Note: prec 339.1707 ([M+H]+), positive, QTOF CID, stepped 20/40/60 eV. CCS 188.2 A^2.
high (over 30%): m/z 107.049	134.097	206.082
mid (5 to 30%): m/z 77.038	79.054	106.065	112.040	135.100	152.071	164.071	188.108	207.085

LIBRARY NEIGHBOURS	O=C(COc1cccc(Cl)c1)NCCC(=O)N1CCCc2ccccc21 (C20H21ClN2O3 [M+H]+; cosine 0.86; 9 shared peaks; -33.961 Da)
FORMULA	C20H22N2O3
FRAGMENTS	206.082 C11H12NO3+; 164.071 C9H10NO2+; 134.097 C9H12N+; 112.040 C5H6NO2+; 107.049 C7H7O+
DIAGNOSTIC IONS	77.038 = phenyl
SMILES	c1ccccc1OCC(=O)NCCC(=O)N1CCCc2ccccc21
NAME	N-[3-oxo-3-(1,2,3,4-tetrahydroquinolin-1-yl)propyl]-2-phenoxyacetamide
